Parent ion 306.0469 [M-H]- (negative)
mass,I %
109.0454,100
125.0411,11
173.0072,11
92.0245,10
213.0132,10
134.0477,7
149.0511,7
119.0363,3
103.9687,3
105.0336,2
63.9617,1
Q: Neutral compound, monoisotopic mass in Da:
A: 307.0539
Q: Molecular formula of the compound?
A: C12H10FN5O2S
Q: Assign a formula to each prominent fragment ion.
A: 173.0072 C7H6FO2S-, 134.0477 C5H4N5-, 109.0454 C7H6F-
Q: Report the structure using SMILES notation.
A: Cc1cc(S(=O)(=O)Nc2nc3ncccn3n2)ccc1F
Q: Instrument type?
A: Bruker timsTOF Pro 2
Q: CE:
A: 60 eV
Q: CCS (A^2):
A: 167.7
